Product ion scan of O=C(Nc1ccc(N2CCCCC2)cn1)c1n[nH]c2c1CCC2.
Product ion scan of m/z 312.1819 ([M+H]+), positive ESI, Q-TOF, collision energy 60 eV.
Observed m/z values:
77.039; 0.17 / 78.035; 0.05 / 80.050; 0.07 / 93.045; 0.02 / 93.057; 0.03 / 95.061; 0.14 / 96.068; 0.07 / 105.045; 0.04 / 106.065; 0.04 / 107.062; 0.04 / 118.066; 0.03 / 119.062; 0.06 / 120.081; 0.04 / 133.077; 0.09 / 134.097; 0.05 / 135.056; 1.00 / 161.108; 0.17 / 176.119; 0.09 / 178.135; 0.08
Ion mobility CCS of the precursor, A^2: 179.9
